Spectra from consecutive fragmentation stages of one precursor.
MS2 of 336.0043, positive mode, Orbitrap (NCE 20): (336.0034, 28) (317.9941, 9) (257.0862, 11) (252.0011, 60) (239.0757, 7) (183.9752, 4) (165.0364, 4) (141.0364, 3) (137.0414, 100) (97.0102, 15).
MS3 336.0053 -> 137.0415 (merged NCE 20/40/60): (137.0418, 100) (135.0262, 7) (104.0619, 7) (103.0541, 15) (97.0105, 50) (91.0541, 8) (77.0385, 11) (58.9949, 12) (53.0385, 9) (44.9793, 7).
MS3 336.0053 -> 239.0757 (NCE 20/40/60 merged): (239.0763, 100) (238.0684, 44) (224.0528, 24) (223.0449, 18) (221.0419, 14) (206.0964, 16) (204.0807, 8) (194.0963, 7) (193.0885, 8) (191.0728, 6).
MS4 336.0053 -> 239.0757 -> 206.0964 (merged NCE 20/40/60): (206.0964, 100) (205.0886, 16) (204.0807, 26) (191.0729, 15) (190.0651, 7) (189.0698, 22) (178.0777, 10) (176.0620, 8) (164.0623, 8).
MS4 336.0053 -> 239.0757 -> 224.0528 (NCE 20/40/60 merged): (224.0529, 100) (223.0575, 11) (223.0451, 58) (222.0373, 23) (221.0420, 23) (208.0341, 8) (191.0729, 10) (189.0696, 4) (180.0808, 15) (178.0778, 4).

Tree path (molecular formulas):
C15H15BrNOS+ -(C7H6BrNO)-> C8H9S+
C15H15BrNOS+ -(BrH2O)-> C15H13NS+ -(HS)-> C15H12N+
C15H15BrNOS+ -(BrH2O)-> C15H13NS+ -(CH3)-> C14H10NS+
Adduct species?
[M+H]+
Molecular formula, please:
C15H14BrNOS
Structural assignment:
c12ccc(Br)cc1C1OCCC1C(c1cccs1)N2
